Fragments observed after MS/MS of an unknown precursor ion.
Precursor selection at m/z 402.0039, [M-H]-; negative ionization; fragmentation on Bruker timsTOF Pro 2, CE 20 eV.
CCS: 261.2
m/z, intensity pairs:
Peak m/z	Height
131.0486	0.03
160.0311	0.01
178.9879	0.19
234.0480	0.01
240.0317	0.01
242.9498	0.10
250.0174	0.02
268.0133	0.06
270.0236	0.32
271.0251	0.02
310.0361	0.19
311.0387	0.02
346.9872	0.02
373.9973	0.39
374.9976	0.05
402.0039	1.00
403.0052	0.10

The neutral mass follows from [M-H]- as 402.0039 + 1.0073 = 403.0112 Da.
Mass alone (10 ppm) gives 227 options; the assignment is C14H9ClF3N5O2S, error -1.4 ppm, RDBE 11.
Peak-by-peak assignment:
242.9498 C7H3ClF3O2S-, loss of C7H5N5
178.9879 C7H3ClF3-, loss of C7H5N5O2S
Product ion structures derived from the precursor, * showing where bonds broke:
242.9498 *S(=O)(=O)c1ccc(Cl)cc1C(F)(F)F
178.9879 *c1ccc(Cl)cc1C(F)(F)F
Result: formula C14H9ClF3N5O2S, SMILES O=S(=O)(Nc1cccc(-n2cnnn2)c1)c1ccc(Cl)cc1C(F)(F)F
